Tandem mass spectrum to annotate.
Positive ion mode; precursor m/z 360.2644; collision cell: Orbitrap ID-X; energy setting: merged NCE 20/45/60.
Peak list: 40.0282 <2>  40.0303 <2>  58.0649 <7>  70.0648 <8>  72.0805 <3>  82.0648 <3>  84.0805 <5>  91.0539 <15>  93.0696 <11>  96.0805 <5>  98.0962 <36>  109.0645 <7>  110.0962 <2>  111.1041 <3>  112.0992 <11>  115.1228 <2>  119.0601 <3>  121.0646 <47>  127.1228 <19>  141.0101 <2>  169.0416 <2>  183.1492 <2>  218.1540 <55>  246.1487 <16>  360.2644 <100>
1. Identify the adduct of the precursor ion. [M+H]+
2. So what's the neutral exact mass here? 359.2573
3. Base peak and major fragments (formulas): 246.1487 C15H20NO2+; 218.1540 C14H20NO+; 127.1228 C7H15N2+; 121.0646 C8H9O+; 98.0962 C6H12N+
4. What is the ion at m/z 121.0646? C8H9O+
5. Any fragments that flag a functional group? 84.0805 = tetrahydropyridinium (piperidine type)
6. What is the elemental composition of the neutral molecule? C21H33N3O2
7. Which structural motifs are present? amide, tertiary amine, benzene ring, piperidine, piperazine
8. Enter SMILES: Cc1ccccc1OCC(=O)N1CCC(CN2CCN(C)CC2C)CC1
